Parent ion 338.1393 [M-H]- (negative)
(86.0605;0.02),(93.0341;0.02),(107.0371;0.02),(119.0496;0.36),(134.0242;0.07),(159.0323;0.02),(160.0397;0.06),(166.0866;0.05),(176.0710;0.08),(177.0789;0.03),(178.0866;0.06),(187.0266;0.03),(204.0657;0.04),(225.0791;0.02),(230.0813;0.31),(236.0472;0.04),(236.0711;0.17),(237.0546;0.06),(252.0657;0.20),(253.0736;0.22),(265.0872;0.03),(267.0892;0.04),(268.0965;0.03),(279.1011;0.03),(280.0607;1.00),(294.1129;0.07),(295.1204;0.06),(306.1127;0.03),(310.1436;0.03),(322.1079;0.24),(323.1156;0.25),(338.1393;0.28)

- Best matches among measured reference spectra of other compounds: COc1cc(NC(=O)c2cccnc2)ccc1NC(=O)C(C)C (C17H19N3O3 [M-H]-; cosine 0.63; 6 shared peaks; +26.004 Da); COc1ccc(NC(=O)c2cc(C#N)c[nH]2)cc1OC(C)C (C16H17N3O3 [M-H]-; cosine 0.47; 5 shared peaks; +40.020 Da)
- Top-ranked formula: C20H21NO4
- Top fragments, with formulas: 280.0607 C16H10NO4-, 230.0813 C13H12NO3-, 119.0496 C8H7O-
- Give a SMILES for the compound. CCCC(=O)Nc1ccc2c(c1)C(=O)CC(c1ccc(OC)cc1)O2
- Instrument: Orbitrap ID-X
- Energy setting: 45% (normalized)
